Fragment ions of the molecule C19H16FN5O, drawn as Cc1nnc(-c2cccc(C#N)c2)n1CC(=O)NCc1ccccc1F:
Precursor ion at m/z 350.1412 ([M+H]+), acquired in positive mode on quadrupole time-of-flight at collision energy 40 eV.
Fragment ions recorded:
109.0456 : 663 <C7H6F+>; 125.0405 : 60; 129.0456 : 23; 166.0667 : 63 <C9H9FNO+>; 185.0827 : 1000 <C10H9N4+>; 197.0832 : 45; 225.0776 : 29 <C12H9N4O+>; 350.1432 : 77 <C19H17FN5O+>
CCS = 193.2
